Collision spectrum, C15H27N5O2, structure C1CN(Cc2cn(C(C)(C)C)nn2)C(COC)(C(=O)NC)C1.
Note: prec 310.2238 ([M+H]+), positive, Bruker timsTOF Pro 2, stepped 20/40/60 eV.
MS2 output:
S (> 30 %): m/z 114.0919 [C6H12NO+] / 251.1875 [C13H23N4O+] / 310.2243 [C15H28N5O2+]
M (5–30 %): m/z 82.0659 [C5H8N+] / 173.1293 [C8H17N2O2+] / 195.1242 [C9H15N4O+] / 222.1358 [C10H16N5O+] / 254.1619 [C11H20N5O2+]
Ion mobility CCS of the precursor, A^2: 177.5
